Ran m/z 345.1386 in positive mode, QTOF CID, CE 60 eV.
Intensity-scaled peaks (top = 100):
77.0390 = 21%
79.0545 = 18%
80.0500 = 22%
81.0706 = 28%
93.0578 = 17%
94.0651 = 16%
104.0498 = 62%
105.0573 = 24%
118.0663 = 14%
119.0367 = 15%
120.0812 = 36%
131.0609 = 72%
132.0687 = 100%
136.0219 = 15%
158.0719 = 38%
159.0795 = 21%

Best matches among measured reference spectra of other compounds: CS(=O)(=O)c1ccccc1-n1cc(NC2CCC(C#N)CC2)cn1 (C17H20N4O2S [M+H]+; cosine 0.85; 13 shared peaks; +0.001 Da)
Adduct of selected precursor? [M+H]+
Neutral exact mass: 344.1307
Give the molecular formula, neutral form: C17H20N4O2S
Proposed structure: CS(=O)(=O)c1ccccc1-n1cc(NC2CCCC(C#N)C2)cn1
